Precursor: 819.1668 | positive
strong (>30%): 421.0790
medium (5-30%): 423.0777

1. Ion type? [2M+Na]+
2. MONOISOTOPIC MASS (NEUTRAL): 398.0894
3. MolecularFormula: C18H15ClN6O3
4. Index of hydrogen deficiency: 14
5. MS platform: Bruker timsTOF Pro 2
6. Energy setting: 60 eV
7. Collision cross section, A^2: 268.2
